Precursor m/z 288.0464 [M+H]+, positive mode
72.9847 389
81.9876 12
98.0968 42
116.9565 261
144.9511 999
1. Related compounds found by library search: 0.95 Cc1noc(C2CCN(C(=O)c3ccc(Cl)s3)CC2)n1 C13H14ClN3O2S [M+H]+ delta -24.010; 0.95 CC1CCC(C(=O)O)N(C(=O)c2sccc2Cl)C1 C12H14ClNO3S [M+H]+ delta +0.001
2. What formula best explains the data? C12H14ClNO3S
3. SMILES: CC1CCCN(C(=O)c2ccc(Cl)s2)C1C(=O)O
4. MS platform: Bruker timsTOF Pro 2
5. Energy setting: 60 eV
6. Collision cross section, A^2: 158.0
